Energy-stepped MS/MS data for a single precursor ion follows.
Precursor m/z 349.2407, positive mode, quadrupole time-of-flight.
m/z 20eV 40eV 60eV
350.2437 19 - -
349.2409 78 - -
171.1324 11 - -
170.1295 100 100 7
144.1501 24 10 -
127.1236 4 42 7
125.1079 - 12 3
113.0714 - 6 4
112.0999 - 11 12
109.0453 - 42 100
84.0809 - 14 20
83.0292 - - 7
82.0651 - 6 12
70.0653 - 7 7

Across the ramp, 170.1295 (C8H16N3O+) is the base peak at the low end and 109.0453 (C7H6F+) at the high end.
Q: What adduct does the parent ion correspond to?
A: [M+H]+
Q: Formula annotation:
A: C19H29FN4O
Q: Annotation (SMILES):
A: C(NC(=O)NCC1CN(C)CCN1C)(c1ccc(F)cc1)C1CCC1
Q: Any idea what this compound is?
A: 1-[cyclobutyl(4-fluorophenyl)methyl]-3-[(1,4-dimethylpiperazin-2-yl)methyl]urea
